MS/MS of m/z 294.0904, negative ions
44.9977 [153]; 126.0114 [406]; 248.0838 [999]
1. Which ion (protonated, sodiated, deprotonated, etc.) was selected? [M+HCOO]-
2. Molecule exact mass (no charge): 249.0920
3. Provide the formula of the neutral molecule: C14H16ClNO
4. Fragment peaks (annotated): 248.0838 C14H15ClNO-; 126.0114 C6H5ClN-
5. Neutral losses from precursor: CH2O2 (formic acid from the adduct) to 248.0838
6. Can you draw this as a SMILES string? O=C(Nc1cccc(Cl)c1)C1C2CCCCC21
7. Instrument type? Orbitrap ID-X, MSn scans merged into one pseudo-MS2
8. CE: NCE 15/20/40/60 merged
